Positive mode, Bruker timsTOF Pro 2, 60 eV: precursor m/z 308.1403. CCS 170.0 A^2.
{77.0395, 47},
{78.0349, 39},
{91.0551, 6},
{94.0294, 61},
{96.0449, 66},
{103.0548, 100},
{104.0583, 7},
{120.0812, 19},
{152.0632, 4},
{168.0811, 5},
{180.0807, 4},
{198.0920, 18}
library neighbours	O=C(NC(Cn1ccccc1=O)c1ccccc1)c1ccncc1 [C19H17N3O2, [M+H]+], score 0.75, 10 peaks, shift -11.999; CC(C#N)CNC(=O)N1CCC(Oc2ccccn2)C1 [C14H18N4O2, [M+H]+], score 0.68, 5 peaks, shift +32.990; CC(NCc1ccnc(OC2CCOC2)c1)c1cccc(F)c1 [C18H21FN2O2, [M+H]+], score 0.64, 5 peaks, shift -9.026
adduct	[M+H]+
formula	C18H17N3O2
fragments	103.0548 C8H7+; 96.0449 C5H6NO+; 94.0294 C5H4NO+; 78.0349 C5H4N+; 77.0395 C6H5+
smiles	O=C(NC(Cn1ccccc1=O)c1ccccc1)c1ccc[nH]1
name	N-[2-(2-oxo-1,2-dihydropyridin-1-yl)-1-phenylethyl]-1H-pyrrole-2-carboxamide
